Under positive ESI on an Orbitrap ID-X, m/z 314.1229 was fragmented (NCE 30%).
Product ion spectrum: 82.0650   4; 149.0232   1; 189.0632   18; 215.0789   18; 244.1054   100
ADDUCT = [M+H]+
FORMULA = C13H14F3N5O
SMILES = FC(F)(F)c1ccc(N2CCN(Cc3nnco3)CC2)nc1
